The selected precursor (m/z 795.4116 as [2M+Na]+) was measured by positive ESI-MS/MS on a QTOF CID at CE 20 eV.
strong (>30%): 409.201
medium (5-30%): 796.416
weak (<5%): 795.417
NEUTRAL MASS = 386.2107
FORMULA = C24H26N4O
FRAGMENTS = 409.201 C24H26N4NaO+
